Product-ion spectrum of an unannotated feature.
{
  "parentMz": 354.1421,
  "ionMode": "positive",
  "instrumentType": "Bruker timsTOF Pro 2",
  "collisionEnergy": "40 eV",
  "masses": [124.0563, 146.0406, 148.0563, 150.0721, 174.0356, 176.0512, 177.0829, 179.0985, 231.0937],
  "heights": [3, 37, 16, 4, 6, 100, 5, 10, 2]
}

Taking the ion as [M+H]+, the neutral mass is 354.1421 - 1.0073 = 353.1348 Da.
Taking C20H17F2N3O from the 66 candidates at 10 ppm (+2.4 ppm error, RDBE 13).
Consistent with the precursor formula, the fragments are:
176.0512 C10H7FNO+, loss of C10H11FN2
174.0356 C10H5FNO+, loss of C10H13FN2
146.0406 C9H5FN+, loss of C11H13FN2O
Substructure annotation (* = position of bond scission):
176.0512 *C(=O)c1cnc2ccc(F)cc2c1
174.0356 *C(=O)c1cnc2ccc(F)cc2c1
146.0406 *c1cnc2ccc(F)cc2c1
What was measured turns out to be O=C(c1cnc2ccc(F)cc2c1)N1CCN(c2ccccc2F)CC1, i.e. C20H17F2N3O.
